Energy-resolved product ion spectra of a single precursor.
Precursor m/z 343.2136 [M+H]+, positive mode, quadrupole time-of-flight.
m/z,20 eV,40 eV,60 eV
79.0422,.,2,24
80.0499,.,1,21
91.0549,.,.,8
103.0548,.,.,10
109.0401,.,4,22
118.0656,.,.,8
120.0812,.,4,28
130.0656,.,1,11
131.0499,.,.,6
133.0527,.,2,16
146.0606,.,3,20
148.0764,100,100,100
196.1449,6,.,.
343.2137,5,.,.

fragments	148.0764 C9H10NO+, 146.0606 C9H8NO+, 130.0656 C9H8N+, 120.0812 C8H10N+, 109.0401 C5H5N2O+, 80.0499 C5H6N+, 79.0422 C5H5N+
formula	C19H26N4O2
smiles	CCC(CC)n1ncc(C(=O)NC2CCOC2c2ccncc2)c1C
